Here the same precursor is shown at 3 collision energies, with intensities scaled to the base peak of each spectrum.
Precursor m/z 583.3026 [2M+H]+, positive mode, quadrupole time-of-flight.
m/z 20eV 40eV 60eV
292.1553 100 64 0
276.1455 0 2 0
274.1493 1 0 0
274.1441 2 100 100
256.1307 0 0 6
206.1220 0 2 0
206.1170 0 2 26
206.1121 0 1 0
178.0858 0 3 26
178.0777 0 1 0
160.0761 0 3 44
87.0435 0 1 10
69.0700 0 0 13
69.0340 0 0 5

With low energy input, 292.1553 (C16H22NO4+) is the prominent product ion; with high energy input, 274.1441 (C16H20NO3+) is.
FORMULA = C16H21NO4
SMILES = O=C(O)CCCOc1ccc(NC(=O)C2CCCC2)cc1
NAME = 4-(4-cyclopentaneamidophenoxy)butanoic acid
